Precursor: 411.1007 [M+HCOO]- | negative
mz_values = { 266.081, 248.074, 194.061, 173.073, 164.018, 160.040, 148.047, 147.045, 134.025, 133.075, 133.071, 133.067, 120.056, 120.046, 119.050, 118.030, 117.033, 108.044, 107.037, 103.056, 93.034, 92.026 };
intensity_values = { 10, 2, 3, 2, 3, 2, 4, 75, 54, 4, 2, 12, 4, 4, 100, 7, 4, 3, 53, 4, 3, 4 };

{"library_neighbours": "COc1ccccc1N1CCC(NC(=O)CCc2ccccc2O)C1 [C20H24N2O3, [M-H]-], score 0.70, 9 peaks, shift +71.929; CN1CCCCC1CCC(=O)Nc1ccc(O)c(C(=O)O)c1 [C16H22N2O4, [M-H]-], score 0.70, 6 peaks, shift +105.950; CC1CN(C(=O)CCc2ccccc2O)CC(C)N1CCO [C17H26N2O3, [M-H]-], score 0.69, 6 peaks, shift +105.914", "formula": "C20H18N2O3S", "precursor_ion": "C21H19N2O5S-", "groups": "amide, benzene ring, thiazole", "smiles": "O=C(Nc1cccc(OCc2cscn2)c1)C1COc2ccccc2C1", "instrument": "Bruker timsTOF Pro 2", "collision_energy": "60 eV", "ccs": "199.6"}
